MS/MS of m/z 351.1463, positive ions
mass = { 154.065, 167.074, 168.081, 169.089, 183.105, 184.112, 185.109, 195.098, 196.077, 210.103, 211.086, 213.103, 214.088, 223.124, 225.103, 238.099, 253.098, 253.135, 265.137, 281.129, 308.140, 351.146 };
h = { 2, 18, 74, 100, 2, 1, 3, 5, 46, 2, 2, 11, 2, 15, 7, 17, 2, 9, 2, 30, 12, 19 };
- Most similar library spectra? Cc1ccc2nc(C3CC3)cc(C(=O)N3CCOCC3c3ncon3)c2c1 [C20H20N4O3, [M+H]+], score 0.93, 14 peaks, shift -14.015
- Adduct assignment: [M+H]+
- Top-ranked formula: C19H18N4O3
- Fragment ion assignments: 196.077 C13H10NO+; 169.089 C12H11N+; 168.081 C12H10N+
- To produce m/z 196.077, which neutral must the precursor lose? C6H9N3O2
- Structure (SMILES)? n1conc1C1COCCN1C(=O)c1cc(C2CC2)nc2ccccc12
- Give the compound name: 2-cyclopropyl-4-[3-(1,2,4-oxadiazol-3-yl)morpholine-4-carbonyl]quinoline
- Which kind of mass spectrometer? Bruker timsTOF Pro 2
- Collision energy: 40 eV
- Collision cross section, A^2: 183.0
